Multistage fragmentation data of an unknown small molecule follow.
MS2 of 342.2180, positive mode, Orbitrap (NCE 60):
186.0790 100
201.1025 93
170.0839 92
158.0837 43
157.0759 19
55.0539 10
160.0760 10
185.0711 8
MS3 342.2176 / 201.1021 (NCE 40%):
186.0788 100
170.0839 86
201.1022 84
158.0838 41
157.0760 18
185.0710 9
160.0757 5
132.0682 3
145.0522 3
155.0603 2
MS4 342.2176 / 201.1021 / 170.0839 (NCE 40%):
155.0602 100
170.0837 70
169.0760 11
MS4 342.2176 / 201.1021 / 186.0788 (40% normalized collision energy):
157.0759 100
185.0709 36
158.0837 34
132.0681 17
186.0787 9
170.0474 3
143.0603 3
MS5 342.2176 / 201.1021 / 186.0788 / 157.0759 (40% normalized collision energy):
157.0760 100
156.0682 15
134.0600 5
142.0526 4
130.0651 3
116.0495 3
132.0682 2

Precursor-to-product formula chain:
C20H28N3O2+, minus C8H15NO gives C12H13N2O+, minus CH3O gives C11H10N2+
C20H28N3O2+, minus C8H15NO gives C12H13N2O+, minus CH3 gives C11H10N2O+, minus CHO gives C10H9N2+
Which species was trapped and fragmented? [M+H]+. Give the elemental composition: C20H27N3O2. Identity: N-[(4-methoxyphenyl)(1-methyl-1H-imidazol-2-yl)methyl]cycloheptanecarboxamide. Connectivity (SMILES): COc1ccc(C(NC(=O)C2CCCCCC2)c2nccn2C)cc1.
